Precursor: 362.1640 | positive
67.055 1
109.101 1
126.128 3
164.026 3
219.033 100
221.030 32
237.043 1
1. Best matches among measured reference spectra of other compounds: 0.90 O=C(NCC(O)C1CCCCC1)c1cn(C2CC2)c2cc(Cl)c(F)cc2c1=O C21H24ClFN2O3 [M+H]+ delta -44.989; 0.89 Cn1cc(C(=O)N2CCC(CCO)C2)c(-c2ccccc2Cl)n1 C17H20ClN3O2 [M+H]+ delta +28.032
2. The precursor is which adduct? [M+H]+
3. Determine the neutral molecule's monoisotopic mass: 361.1557
4. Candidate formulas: C12H24ClN9S (+0.9 ppm), C19H24ClN3O2 (+2.8 ppm), C17H20FN5O3 (+4.7 ppm), C12H21ClFN9O (+7.1 ppm), C17H23ClF3N3 (+9.6 ppm); 68 CHNOPSFCl formulas within 10 ppm
5. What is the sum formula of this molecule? C19H24ClN3O2
6. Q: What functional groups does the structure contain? amide; alcohol; benzene ring; piperidine; imidazole; aryl chloride
7. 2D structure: CCCC1(O)CCN(C(=O)c2nc(-c3cccc(Cl)c3)[nH]c2C)CC1
8. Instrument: Bruker timsTOF Pro 2
9. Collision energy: 40 eV
10. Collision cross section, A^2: 193.7
